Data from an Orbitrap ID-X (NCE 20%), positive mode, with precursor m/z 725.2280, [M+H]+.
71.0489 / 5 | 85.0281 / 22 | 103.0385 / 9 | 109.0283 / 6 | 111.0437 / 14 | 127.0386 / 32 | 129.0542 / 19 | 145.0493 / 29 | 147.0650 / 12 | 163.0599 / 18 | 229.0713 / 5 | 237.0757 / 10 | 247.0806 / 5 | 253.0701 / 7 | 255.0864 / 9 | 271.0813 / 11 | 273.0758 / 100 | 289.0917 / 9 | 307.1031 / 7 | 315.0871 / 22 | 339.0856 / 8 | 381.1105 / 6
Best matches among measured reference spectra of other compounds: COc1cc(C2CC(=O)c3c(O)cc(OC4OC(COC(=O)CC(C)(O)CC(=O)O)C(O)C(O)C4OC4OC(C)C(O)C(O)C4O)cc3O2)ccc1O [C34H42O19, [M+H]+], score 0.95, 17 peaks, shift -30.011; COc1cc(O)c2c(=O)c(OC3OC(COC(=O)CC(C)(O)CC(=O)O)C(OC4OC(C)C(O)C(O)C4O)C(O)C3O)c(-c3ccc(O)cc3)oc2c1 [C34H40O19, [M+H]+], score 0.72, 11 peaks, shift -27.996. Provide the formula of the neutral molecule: C33H40O18. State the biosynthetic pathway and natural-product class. Shikimates and Phenylpropanoids; Flavonoids; Flavanones. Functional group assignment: carboxylic acid, ester, ketone, phenol, alcohol, glycoside, benzene ring. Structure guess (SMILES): CC1OC(OC2C(Oc3cc(O)c4c(c3)OC(c3ccc(O)cc3)CC4=O)OC(COC(=O)CC(C)(O)CC(=O)O)C(O)C2O)C(O)C(O)C1O. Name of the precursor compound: Melitidin. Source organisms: Citrus reticulata, Citrus deliciosa.
